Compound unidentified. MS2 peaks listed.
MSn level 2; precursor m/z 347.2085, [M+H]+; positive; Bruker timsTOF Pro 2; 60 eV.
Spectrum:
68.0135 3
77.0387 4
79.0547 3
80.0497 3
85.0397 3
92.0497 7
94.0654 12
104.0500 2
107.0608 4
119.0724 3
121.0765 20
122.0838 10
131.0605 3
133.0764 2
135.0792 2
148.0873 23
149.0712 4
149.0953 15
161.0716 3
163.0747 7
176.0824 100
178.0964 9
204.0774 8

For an [M+H]+ ion, the uncharged species has mass 347.2085 - 1.0073 = 346.2012 Da.
Got 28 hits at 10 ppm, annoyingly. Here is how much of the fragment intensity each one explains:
C18H26N4O3 +2.1 ppm, 90%
C11H23FN10O2 +6.6 ppm, 49%
C14H22N10O +9.9 ppm, 87%
The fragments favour C18H26N4O3 (+2.1 ppm; RDBE 8).
Explained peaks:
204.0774 C10H10N3O2+, loss of C8H17NO
178.0964 C9H12N3O+, loss of C9H15NO2
176.0824 C9H10N3O+, loss of C9H17NO2
148.0873 C8H10N3+, loss of C10H17NO3
94.0654 C6H8N+, loss of C12H19N3O3
92.0497 C6H6N+, loss of C12H21N3O3
68.0135 C3H2NO+, loss of C15H25N3O2
Substructure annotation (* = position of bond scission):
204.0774 *C(=O)Cc1c(C)nc2cc(=O)[nH]n2c1C
178.0964 *Cc1c(C)nc2cc(=O)[nH]n2c1C
176.0824 *Cc1c(C)nc2cc(=O)[nH]n2c1C
The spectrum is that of 6-[2-(4-methoxy-3,3-dimethylpiperidin-1-yl)-2-oxoethyl]-5,7-dimethyl-1H,2H-pyrazolo[1,5-a]pyrimidin-2-one, C18H26N4O3, SMILES COC1CCN(C(=O)Cc2c(C)nc3cc(=O)[nH]n3c2C)CC1(C)C.
